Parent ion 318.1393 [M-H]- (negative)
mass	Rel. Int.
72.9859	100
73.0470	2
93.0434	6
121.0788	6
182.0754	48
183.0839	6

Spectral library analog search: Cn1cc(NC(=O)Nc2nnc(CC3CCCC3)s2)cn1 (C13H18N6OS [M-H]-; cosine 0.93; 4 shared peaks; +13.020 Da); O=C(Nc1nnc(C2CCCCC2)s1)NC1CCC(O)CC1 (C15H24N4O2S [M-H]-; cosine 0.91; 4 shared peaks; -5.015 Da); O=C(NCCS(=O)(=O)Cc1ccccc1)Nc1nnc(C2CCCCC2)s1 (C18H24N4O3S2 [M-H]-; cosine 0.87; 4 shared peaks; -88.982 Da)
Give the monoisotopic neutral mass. 319.1467
Molecular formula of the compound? C15H21N5OS
Molecular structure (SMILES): N#CCCN(C(=O)Nc1nnc(C2CCCCC2)s1)C1CC1
MS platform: Bruker timsTOF Pro 2
CE: 60 eV
CCS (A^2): 185.7
